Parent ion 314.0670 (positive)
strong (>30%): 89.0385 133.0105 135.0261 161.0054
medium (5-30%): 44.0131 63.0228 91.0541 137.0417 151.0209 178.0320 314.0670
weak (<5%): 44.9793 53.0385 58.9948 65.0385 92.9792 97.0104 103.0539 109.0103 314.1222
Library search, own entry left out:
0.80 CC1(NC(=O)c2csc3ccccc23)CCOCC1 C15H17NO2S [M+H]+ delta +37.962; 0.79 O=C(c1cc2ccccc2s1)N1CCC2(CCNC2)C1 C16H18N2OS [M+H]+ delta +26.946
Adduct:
[M+H]+
Candidate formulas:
C9H8F5N5O2 (-0.3 ppm), C17H15NOS2 (+0.7 ppm), C11H13Cl2N7 (-3.9 ppm), C14H8FN5O3 (-4.5 ppm); 32 CHNOPSFCl formulas within 5 ppm
Elemental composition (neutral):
C17H15NOS2
Top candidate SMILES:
O=C(NCC1(c2ccsc2)CC1)c1cc2ccccc2s1
Instrument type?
Orbitrap ID-X, MSn scans merged into one pseudo-MS2
Energy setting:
NCE 15/20/40/60 merged
